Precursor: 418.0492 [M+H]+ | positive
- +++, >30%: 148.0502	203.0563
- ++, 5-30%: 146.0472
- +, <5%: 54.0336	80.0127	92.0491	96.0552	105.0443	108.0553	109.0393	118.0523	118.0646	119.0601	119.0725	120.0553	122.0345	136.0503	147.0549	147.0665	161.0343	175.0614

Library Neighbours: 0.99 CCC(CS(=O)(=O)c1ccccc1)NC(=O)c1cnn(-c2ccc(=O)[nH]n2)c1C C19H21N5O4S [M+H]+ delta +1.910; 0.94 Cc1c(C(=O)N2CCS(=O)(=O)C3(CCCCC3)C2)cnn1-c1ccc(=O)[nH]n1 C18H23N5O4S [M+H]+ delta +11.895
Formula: C17H16BrN5O3
Fragments: 203.0563 C9H7N4O2+; 175.0614 C8H7N4O+; 148.0502 C7H6N3O+
Groups: amide; alcohol; benzene ring; pyrazole; aryl bromide
Smiles: Cc1c(C(=O)NCC(O)c2cccc(Br)c2)cnn1-c1ccc(=O)[nH]n1
Instrument: Orbitrap ID-X
Collision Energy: NCE 60%
